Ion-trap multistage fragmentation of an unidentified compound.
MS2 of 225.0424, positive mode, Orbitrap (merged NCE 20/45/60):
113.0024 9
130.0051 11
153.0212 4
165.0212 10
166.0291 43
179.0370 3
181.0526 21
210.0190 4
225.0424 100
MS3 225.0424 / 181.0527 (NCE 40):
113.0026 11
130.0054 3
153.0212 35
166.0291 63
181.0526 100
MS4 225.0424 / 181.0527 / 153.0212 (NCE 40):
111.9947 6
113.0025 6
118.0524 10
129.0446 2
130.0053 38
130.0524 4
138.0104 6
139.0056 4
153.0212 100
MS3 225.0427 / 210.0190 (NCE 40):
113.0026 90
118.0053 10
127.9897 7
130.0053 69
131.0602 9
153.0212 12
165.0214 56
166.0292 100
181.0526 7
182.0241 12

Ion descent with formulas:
C10H10ClN2O2+, minus CO2 gives C9H10ClN2+, minus C2H4 gives C7H6ClN2+
C10H10ClN2O2+, minus CH3 gives C9H7ClN2O2+
adduct: [M+H]+
formula: C10H9ClN2O2
smiles: CCc1nc2ccc(Cl)cn2c1C(=O)O
